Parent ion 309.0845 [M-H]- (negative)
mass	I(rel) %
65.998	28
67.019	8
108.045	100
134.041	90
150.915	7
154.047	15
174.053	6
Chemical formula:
C15H13F3N2O2
Class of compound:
Benzenoids > Benzene and substituted derivatives > Trifluoromethylbenzenes
Best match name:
Laflunimus
Deduced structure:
Cc1cc(NC(=O)C(C#N)=C(O)C2CC2)ccc1C(F)(F)F
Instrument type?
Orbitrap ID-X
Energy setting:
NCE 60
